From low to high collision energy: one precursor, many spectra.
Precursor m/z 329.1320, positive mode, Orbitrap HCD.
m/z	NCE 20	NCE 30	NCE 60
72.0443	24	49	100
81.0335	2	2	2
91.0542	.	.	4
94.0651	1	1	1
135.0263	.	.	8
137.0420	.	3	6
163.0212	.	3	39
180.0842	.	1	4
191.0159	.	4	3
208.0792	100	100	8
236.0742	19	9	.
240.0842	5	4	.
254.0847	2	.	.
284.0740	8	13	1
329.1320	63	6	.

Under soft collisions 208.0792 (C11H14NOS+) leads; under hard collisions 72.0443 (C3H6NO+) leads.
Question: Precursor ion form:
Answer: [M+H]+
Question: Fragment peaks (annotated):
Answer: 284.0740 C16H14NO2S+, 236.0742 C12H14NO2S+, 208.0792 C11H14NOS+, 163.0212 C9H7OS+, 72.0443 C3H6NO+
Question: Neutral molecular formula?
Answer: C18H20N2O2S
Question: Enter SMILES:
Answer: CN(C)C(=O)c1cc2c(s1)CCC(C(=O)Nc1ccccc1)C2
Question: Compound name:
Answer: N2,N2-DIMETHYL-N5-PHENYL-4,5,6,7-TETRAHYDRO-1-BENZOTHIOPHENE-2,5-DICARBOXAMIDE
